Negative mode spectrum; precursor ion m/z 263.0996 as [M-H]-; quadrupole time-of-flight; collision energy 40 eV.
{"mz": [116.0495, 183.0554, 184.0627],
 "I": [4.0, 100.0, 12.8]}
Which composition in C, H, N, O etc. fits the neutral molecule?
C14H14F2N2O
Elemental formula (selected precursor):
C14H13F2N2O-
Annotated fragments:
184.0627 C11H8N2O-; 183.0554 C11H7N2O-; 116.0495 C8H6N-
Which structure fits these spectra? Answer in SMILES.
O=C(c1cc2ccccc2[nH]1)N(CC(F)F)C1CC1
Common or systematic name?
N-cyclopropyl-N-(2,2-difluoroethyl)-1H-indole-2-carboxamide
